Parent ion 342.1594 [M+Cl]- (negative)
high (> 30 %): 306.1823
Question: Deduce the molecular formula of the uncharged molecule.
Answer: C16H25N3O3
Question: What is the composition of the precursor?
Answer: C16H25ClN3O3-
Question: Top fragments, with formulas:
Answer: 306.1823 C16H24N3O3-
Question: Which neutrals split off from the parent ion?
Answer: ClH (hydrogen chloride) to 306.1823
Question: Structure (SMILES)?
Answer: CC(C)(C)n1cc(C(=O)NC2(C(=O)O)CCCCCC2)cn1
Question: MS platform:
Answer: Orbitrap ID-X
Question: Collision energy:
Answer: NCE 15%
